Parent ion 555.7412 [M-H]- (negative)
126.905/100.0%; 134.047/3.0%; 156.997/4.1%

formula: C9H6I3NO3
rdbe: 6
smiles: c1c(I)c(NC(C)=O)c(I)c(C(=O)O)c1I
name: Acetrizoic acid
instrument: Orbitrap ID-X
collision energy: 60% (normalized)
